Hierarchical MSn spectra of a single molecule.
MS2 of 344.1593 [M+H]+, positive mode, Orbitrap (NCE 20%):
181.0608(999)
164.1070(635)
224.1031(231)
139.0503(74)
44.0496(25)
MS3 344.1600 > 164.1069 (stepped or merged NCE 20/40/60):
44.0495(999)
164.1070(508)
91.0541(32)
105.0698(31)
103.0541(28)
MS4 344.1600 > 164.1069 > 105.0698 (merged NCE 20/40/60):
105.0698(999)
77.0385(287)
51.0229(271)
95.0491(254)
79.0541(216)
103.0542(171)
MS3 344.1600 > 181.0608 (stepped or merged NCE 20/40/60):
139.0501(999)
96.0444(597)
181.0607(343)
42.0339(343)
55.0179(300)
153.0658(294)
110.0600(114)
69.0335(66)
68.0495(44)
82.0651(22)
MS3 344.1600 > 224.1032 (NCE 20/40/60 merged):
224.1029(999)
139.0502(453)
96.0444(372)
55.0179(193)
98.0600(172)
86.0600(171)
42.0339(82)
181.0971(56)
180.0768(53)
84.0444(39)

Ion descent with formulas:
C18H22N3O4+ -(C8H8N2O3)-> C10H14NO+ -(C2H5NO)-> C8H9+
C18H22N3O4+ -(C10H13NO)-> C8H9N2O3+
C18H22N3O4+ -(C8H8O)-> C10H14N3O3+
- what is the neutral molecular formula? C18H21N3O4
- SMILES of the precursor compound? Cc1[nH]c(=O)[nH]c(=O)c1CCC(=O)N1CCOCC1c1ccccc1
